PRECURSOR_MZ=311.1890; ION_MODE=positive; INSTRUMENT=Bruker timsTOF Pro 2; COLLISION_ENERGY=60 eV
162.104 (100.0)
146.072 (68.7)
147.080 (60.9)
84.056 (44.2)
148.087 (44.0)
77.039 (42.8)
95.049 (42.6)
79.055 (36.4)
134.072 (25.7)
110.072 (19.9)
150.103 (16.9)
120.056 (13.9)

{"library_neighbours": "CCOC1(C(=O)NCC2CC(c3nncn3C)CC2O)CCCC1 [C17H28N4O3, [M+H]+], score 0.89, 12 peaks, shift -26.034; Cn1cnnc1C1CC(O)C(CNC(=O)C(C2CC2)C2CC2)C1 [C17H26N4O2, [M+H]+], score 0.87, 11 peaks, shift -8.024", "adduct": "[M+H]+", "neutral_mass": "310.1805", "candidate_formulas": "C17H27ClN2O (+1.7 ppm), C15H32ClO2P (-3.6 ppm), C15H23FN4O2 (+3.9 ppm), C10H24ClFN8 (+6.7 ppm); 23 CHNOPSFCl formulas within 10 ppm", "formula": "C15H23FN4O2", "smiles": "Cn1cnnc1C1CC(O)C(CNC(=O)C2(F)CCCC2)C1"}
